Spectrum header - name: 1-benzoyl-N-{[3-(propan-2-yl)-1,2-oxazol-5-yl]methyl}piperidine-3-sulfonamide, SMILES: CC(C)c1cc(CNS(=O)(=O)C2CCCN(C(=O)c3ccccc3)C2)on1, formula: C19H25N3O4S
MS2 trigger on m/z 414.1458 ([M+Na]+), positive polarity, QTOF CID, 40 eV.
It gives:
{105.0344 → 999, 188.1035 → 205, 188.1085 → 446, 221.0950 → 205, 304.1632 → 669, 344.0198 → 141, 414.1438 → 741}
